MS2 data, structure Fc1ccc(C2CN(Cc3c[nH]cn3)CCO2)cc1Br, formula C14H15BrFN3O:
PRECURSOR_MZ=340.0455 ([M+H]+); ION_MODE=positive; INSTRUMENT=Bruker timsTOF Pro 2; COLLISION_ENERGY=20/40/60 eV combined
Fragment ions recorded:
[81.0444 100] (C4H5N2+) | [122.0528 8] (C8H7F+) | [135.0549 3] (C7H7N2O+) | [136.0554 3] | [137.0634 7] | [146.0528 4] (C10H7F+) | [148.0560 13] (C9H7FN+) | [162.0712 3] (C10H9FN+) | [163.0789 5] (C10H10FN+) | [214.9752 3] (C8H7BrFN+) | [241.9983 3] (C10H10BrFN+) | [260.0083 45] (C10H12BrFNO+) | [340.0461 39] (C14H16BrFN3O+)
